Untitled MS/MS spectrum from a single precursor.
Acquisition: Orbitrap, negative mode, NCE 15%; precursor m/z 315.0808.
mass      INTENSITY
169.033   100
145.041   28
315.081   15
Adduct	[M-H]-
Precursor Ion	C16H15N2O3S-
Formula	C16H16N2O3S
Rdbe	10
Smiles	Cc1ccc(S(=O)(=O)N2CC(=O)Nc3ccccc32)cc1C
